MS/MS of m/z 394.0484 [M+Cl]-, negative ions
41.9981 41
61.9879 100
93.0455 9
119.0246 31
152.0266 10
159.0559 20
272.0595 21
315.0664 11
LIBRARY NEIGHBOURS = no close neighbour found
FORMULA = C16H14ClN5O3
GROUPS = amide, urea, benzene ring, pyridine, aryl chloride
SMILES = NC(=O)c1ccc(NC(=O)c2ccc(Cl)c(N3CCNC3=O)c2)cn1
NAME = 5-[4-chloro-3-(2-oxoimidazolidin-1-yl)benzamido]pyridine-2-carboxamide
INSTRUMENT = Orbitrap ID-X
COLLISION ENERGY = 60% (normalized)
